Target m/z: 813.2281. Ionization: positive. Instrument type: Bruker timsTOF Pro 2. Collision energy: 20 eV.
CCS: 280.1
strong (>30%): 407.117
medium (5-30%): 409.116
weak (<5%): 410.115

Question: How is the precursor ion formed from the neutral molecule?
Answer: [2M+H]+
Question: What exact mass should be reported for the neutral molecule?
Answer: 406.1100
Question: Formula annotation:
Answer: C21H18N4O3S
Question: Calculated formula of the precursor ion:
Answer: C42H37N8O6S2+
Question: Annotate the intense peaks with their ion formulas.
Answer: 407.117 C21H19N4O3S+
